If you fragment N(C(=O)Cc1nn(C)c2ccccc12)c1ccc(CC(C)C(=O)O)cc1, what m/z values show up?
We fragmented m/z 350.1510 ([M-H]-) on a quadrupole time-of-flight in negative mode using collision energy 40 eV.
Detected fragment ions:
ions = [
    (204.066, 100, "C11H10NO3-"),
    (178.087, 31, "C10H12NO2-"),
    (171.056, 72, "C10H7N2O-"),
    (169.040, 4, "C10H5N2O-"),
    (160.077, 37, "C10H10NO-"),
    (158.060, 6, "C10H8NO-"),
    (156.033, 33, "C9H4N2O-"),
    (145.077, 15, "C9H9N2-"),
    (143.061, 9, "C9H7N2-"),
    (134.098, 46, "C9H12N-"),
    (132.081, 4, "C9H10N-"),
    (132.045, 4, "C8H6NO-"),
    (130.053, 41),
    (118.066, 2, "C8H8N-"),
    (92.051, 6, "C6H6N-"),
    (73.030, 8, "C3H5O2-")
]
